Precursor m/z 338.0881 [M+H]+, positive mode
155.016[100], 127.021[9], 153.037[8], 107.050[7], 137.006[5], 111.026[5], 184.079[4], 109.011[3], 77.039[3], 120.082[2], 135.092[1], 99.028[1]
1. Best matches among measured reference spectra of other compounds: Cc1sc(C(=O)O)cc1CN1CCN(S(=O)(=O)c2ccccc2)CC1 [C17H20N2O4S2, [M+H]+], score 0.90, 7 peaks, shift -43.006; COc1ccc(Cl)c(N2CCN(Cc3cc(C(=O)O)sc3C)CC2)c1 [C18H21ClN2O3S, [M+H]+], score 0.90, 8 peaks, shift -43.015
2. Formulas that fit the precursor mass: C10H18F3NO6S (+0.4 ppm), C16H19NO3S2 (+0.6 ppm), C15H19Cl2F2NO (-1.0 ppm), C15H15NO8 (+3.1 ppm), C10H13F2N5O6 (-7.6 ppm); 79 CHNOPSFCl formulas within 10 ppm
3. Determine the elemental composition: C16H19NO3S2
4. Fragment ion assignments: 155.016 C7H7O2S+; 153.037 C8H9OS+; 127.021 C6H7OS+
5. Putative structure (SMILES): Cc1sc(C(=O)O)cc1CN(C)Cc1ccc(S(C)=O)cc1
6. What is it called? 4-({[(4-methanesulfinylphenyl)methyl](methyl)amino}methyl)-5-methylthiophene-2-carboxylic acid
7. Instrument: Bruker timsTOF Pro 2
8. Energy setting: 40 eV
9. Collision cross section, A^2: 184.8
